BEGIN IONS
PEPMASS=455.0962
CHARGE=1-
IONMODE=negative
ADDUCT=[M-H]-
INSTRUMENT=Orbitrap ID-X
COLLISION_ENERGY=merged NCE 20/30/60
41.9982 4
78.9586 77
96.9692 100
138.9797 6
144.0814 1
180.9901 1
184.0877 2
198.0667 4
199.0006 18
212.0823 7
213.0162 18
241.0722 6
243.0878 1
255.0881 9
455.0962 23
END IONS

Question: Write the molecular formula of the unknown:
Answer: C17H21N4O9P
Question: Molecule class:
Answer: Nucleosides, nucleotides, and analogues > Flavin nucleotides
Question: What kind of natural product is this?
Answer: Alkaloids / Pseudoalkaloids
Question: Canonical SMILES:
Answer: Cc1cc2nc3c(=O)[nH]c(=O)nc-3n(CC(O)C(O)C(O)COP(=O)(O)O)c2cc1C
Question: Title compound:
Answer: flavin mononucleotide
